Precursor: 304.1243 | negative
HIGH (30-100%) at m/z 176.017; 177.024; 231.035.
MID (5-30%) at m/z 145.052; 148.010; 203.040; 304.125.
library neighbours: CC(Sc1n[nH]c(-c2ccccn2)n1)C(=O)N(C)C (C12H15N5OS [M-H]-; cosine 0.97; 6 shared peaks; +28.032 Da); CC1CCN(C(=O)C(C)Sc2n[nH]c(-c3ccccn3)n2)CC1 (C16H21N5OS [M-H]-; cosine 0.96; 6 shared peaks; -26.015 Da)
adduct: [M-H]-
candidate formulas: C14H25ClNO2P (+1.4 ppm), C14H19N5OS (+1.8 ppm), C15H20N3O2P (+7.4 ppm), C14H16FN5O2 (+9.1 ppm); 27 CHNOPSFCl formulas within 10 ppm
formula: C14H19N5OS
smiles: CCN(CC)C(=O)C(C)Sc1n[nH]c(-c2ccccn2)n1
instrument: Bruker timsTOF Pro 2
collision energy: 20/40/60 eV combined
ccs: 175.9
